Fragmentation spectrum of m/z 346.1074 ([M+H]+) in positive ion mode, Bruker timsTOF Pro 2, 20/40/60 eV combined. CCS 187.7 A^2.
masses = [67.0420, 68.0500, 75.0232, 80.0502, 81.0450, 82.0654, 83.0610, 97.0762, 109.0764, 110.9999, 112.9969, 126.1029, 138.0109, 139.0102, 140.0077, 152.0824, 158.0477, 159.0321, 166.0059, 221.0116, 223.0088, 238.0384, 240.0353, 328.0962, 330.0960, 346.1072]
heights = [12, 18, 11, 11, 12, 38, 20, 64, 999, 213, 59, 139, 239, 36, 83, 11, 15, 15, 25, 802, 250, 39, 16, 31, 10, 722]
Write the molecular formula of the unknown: C16H16ClN5O2
Functional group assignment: amide, phenol, benzene ring, pyrazole, aryl chloride
Which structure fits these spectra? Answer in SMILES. Cn1nccc1CCNC(=O)c1nn(-c2ccc(Cl)cc2)cc1O
